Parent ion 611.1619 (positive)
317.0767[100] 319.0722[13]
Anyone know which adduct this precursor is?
[2M+Na]+
Calc. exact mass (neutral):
294.0861
Empirical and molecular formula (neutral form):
C14H18N2OS2
MS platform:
Bruker timsTOF Pro 2
Which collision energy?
40 eV
Collision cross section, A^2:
253.7
